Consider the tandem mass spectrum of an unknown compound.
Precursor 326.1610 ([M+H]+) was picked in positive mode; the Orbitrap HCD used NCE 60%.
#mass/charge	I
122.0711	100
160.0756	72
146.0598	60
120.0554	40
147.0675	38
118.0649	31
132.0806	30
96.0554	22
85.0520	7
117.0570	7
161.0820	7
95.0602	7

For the [M+H]+ case the neutral comes to 326.1610 - 1.0073 = 325.1537 Da.
Candidate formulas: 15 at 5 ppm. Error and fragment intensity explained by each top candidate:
C17H19N5O2 -0.5 ppm, 100%
C17H27NOS2 +1.0 ppm, 58%
C12H20ClN9 +2.2 ppm, 75%
C16H23NO6 +3.6 ppm, 58%
C14H20FN5O3 -4.0 ppm, 100%
Tie-break: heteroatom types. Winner C17H19N5O2 (-0.5 ppm, RDBE 11); runner-up C14H20FN5O3 needs more element kinds.
Candidate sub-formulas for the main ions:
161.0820 C8H9N4+, loss of C9H11NO2
160.0756 C10H10NO+, loss of C7H10N4O
146.0598 C9H8NO+, loss of C8H12N4O
132.0806 C9H10N+, loss of C8H10N4O2
122.0711 C6H8N3+, loss of C11H12N2O2
120.0554 C6H6N3+, loss of C11H14N2O2
118.0649 C8H8N+, loss of C9H12N4O2
117.0570 C8H7N+, loss of C9H13N4O2
96.0554 C4H6N3+, loss of C13H14N2O2
Chemical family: Indoles and derivatives / N-alkylindoles
Structure: c1cnc(NCCNC(=O)COc2cccc3c2ccn3C)nc1 (C17H19N5O2).
